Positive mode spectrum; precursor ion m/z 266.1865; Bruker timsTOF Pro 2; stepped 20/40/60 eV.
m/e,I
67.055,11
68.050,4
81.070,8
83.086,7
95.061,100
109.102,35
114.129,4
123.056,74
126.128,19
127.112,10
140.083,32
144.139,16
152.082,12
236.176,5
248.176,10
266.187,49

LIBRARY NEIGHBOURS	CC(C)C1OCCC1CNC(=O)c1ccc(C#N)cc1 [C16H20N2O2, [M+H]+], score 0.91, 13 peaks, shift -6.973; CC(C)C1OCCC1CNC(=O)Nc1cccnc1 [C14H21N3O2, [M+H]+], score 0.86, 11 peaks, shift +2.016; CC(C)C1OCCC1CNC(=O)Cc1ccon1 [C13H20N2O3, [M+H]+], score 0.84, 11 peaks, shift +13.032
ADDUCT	[M+H]+
CANDIDATE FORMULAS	C14H23N3O2 (+0.7 ppm), C11H24FN3O3 (-3.6 ppm), C12H28NO3P (-5.5 ppm), C12H22F3N3 (+10.0 ppm); 8 CHNOPSFCl formulas within 10 ppm
FORMULA	C14H23N3O2
FRAGMENTS	152.082 C7H10N3O+; 144.139 C8H18NO+; 140.083 C6H10N3O+; 126.128 C8H16N+; 123.056 C6H7N2O+; 109.102 C8H13+; 95.061 C5H7N2+; 67.055 C5H7+
SMILES	CC(C)C1OCCC1CNC(=O)Cc1cnn(C)c1
